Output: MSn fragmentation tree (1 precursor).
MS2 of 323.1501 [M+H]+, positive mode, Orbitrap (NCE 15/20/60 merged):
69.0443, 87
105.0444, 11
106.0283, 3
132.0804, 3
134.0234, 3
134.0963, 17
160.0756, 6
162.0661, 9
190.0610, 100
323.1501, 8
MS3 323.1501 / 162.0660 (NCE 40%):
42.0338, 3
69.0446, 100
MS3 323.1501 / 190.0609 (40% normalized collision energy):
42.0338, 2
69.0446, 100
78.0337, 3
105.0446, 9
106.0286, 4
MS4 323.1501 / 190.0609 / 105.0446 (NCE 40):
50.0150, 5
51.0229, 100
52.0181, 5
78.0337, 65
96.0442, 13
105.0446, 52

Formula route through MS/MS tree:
C18H19N4O2+, minus C10H11NO gives C8H8N3O+
C18H19N4O2+, minus C9H11N gives C9H8N3O2+, minus C3H3NO2 gives C6H5N2+
Q: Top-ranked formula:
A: C18H18N4O2
Q: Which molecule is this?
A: 2-METHYL-1-{1-[(5-METHYL-1,2,4-OXADIAZOL-3-YL)METHYL]-1H-PYRROLE-2-CARBONYL}-2,3-DIHYDRO-1H-INDOLE
Q: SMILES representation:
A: Cc1nc(Cn2cccc2C(=O)N2c3ccccc3CC2C)no1
